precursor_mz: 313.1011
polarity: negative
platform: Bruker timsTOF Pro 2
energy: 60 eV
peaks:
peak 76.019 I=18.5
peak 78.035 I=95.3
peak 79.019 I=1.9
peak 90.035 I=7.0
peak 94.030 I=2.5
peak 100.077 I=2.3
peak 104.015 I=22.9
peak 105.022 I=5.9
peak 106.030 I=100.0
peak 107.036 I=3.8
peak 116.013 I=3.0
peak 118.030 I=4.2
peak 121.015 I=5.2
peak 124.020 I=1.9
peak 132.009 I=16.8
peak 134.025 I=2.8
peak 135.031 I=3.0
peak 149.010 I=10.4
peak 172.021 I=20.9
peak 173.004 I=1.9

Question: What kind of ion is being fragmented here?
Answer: [M-H]-
Question: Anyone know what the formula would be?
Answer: C14H16F2N2O4
Question: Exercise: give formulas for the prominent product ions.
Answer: 172.021 C7H4F2NO2-, 106.030 C6H4NO-, 104.015 C6H2NO-, 78.035 C5H4N-, 76.019 C5H2N-
Question: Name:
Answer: N-(2,2-difluoro-1,3-dioxaindan-5-yl)-2-(piperidin-4-yloxy)acetamide
Question: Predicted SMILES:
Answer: O=C(COC1CCNCC1)Nc1ccc2c(c1)OC(F)(F)O2
